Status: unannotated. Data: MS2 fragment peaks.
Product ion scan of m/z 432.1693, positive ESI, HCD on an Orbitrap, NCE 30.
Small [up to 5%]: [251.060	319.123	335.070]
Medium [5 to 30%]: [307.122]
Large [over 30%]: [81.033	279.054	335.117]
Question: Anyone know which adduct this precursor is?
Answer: [M+H]+
Question: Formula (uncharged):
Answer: C20H25N5O4S
Question: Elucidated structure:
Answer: Cn1c(=O)c2c(SCC(=O)NCc3ccco3)nc(CC(C)(C)C)nc2n(C)c1=O
